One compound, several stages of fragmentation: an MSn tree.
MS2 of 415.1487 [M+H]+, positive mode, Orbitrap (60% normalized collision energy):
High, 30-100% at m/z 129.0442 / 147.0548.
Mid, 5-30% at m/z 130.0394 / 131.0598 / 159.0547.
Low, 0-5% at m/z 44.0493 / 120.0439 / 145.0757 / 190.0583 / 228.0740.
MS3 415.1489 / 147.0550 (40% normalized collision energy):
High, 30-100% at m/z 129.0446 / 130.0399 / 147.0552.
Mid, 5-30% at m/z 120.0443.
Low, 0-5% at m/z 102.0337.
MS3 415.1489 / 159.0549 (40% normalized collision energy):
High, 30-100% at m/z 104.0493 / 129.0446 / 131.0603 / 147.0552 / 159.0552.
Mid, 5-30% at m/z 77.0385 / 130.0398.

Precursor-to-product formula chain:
C20H18F3N6O+, minus C11H11F3N4 gives C9H7N2O+
FORMULA: C20H17F3N6O
SMILES: O=C(c1cnc2ccccc2n1)N1CC2CN(c3nccc(C(F)(F)F)n3)CC2C1
